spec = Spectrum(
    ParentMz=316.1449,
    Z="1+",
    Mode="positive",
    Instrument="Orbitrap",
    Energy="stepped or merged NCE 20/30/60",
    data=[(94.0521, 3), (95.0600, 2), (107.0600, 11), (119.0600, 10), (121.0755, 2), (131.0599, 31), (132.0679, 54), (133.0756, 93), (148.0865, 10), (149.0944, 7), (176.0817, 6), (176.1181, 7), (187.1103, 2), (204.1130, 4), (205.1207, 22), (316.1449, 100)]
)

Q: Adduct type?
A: [M+H]+
Q: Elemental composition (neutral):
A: C17H18FN3O2
Q: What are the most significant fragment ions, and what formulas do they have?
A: 205.1207 C11H15N3O+, 176.1181 C10H14N3+, 148.0865 C8H10N3+, 133.0756 C8H9N2+, 132.0679 C8H8N2+, 131.0599 C8H7N2+, 119.0600 C7H7N2+, 107.0600 C6H7N2+
Q: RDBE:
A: 10
Q: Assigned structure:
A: CC(Oc1ccccc1F)C(=O)NC1CN(c2ccccn2)C1
